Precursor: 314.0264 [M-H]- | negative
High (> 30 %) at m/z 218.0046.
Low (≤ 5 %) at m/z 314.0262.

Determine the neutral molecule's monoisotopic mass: 315.0332. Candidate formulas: C13H14ClNO4S (+1.5 ppm), C11H10FN3O5S (+3.7 ppm), C9H12F2NO7P (+5.5 ppm), C14H15ClFNS2 (+5.8 ppm); 76 CHNOPSFCl formulas within 10 ppm. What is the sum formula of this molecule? C13H14ClNO4S. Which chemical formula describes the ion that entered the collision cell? C13H13ClNO4S-. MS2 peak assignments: 218.0046 C8H9ClNO2S-. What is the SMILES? CC#CCN(C)S(=O)(=O)c1cc(Cl)c(C)c(C(=O)O)c1. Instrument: Bruker timsTOF Pro 2. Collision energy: 20 eV. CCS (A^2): 166.1.
